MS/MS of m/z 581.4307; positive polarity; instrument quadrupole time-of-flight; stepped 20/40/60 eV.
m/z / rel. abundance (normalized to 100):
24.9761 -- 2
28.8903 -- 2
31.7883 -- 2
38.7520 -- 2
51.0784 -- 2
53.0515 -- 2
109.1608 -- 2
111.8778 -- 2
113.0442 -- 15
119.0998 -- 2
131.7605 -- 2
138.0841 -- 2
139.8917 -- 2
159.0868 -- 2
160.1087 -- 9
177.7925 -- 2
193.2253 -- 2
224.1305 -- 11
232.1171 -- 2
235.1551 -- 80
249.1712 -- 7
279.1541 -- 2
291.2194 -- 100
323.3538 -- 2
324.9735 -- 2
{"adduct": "[2M+H]+", "formula": "C16H26N4O", "smiles": "CC(C)(C)n1cnc(C(=O)N2CCCC23CCCCC3)n1", "name": "1-(1-tert-butyl-1H-1,2,4-triazole-3-carbonyl)-1-azaspiro[4.5]decane"}
